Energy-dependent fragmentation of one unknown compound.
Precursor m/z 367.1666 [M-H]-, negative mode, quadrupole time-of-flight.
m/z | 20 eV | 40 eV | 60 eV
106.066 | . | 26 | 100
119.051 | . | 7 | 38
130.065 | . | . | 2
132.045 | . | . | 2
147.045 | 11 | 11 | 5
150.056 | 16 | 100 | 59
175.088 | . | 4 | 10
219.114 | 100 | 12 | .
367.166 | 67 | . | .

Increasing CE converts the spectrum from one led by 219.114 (C12H15N2O2-) to one led by 106.066 (C7H8N-).
FRAGMENTS	219.114 C12H15N2O2-, 147.045 C9H7O2-, 119.051 C8H7O-, 106.066 C7H8N-
FORMULA	C21H24N2O4
SMILES	Cc1c(NC(=O)CCc2ccccc2O)cccc1C(=O)N1CCOCC1
NAME	3-(2-hydroxyphenyl)-N-[2-methyl-3-(morpholine-4-carbonyl)phenyl]propanamide
